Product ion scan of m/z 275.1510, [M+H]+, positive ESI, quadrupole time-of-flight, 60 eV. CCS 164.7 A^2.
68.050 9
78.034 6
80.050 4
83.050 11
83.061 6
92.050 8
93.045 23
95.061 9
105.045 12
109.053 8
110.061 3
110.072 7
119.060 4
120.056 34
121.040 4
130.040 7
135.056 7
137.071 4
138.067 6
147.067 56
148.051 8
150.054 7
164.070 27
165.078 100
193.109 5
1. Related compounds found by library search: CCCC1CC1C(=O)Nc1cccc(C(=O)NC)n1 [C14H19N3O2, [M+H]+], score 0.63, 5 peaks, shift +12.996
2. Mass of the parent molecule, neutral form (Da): 274.1430
3. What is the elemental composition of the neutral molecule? C14H18N4O2
4. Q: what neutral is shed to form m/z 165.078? C7H10O
5. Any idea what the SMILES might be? N(C(=O)C1CC1C)c1n[nH]c2cc(C)n(CC)c(=O)c12
6. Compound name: (1S,2S)-N-{5-ethyl-6-methyl-4-oxo-1H,4H,5H-pyrazolo[4,3-c]pyridin-3-yl}-2-methylcyclopropane-1-carboxamide
